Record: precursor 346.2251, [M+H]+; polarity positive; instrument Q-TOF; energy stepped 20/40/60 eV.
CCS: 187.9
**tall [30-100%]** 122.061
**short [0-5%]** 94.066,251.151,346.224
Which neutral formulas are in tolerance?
C18H27N5O2 (+3.9 ppm), C15H31N5O2S (-5.9 ppm), C15H28F5N3 (-7.3 ppm); 18 CHNOPSFCl formulas within 10 ppm
Neutral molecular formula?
C18H27N5O2
Looking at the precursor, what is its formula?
C18H28N5O2+
SMILES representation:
Cc1c(C(=O)NC2CCCCC2Cc2nn(C)c(=O)n2C)ccn1C
